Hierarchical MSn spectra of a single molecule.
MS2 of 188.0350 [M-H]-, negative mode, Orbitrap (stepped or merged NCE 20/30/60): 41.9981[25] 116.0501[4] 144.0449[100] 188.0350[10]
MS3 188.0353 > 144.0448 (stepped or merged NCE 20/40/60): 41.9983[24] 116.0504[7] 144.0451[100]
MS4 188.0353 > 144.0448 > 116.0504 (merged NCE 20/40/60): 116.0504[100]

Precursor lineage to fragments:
C10H6NO3- -(CO2)-> C9H6NO- -(CO)-> C8H6N-
1. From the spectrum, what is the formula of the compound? C10H7NO3
2. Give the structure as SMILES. O=C(O)c1c[nH]c(=O)c2ccccc12
